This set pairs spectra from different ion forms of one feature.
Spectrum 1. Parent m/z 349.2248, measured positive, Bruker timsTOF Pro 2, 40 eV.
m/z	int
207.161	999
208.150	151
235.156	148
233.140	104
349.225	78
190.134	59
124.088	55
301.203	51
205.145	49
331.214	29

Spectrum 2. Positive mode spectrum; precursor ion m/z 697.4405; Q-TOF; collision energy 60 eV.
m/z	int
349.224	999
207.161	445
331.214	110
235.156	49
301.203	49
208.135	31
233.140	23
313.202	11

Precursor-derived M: 348.2175 from 349.2248 as [M+H]+; 348.2166 from 697.4405 as [2M+H]+.
Q: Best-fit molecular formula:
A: C18H28N4O3
Q: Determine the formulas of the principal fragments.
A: from the [2M+H]+ precursor, 349.224 C18H29N4O3+, 331.214 C18H27N4O2+, 301.203 C17H25N4O+, 235.156 C12H19N4O+, 207.161 C11H19N4+
Q: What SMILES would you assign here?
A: O=C(C(O)C1CCOCC1)N1CCC(c2nnc3n2CCCC3)CC1
